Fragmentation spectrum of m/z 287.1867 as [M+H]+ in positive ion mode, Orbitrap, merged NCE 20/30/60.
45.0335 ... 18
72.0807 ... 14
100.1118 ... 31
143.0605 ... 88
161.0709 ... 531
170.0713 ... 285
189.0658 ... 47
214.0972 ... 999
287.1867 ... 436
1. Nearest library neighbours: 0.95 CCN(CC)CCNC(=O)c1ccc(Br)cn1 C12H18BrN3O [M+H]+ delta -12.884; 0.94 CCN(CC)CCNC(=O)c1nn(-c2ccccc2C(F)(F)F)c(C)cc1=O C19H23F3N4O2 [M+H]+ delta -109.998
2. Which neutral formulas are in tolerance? C16H22N4O (+0.2 ppm), C8H24ClFN8 (-0.8 ppm), C11H22F4N4 (+4.8 ppm); 6 CHNOPSFCl formulas within 5 ppm
3. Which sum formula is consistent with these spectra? C16H22N4O
4. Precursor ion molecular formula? C16H23N4O+
5. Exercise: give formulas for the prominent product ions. 214.0972 C12H12N3O+; 170.0713 C10H8N3+; 143.0605 C9H7N2+; 100.1118 C6H14N+
6. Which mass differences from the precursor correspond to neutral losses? C4H11N (diethylamine) to 214.0972
7. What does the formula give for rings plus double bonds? 8
8. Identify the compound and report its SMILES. N(CC)(CC)CCNC(=O)c1ccc2cc(N)ccc2n1
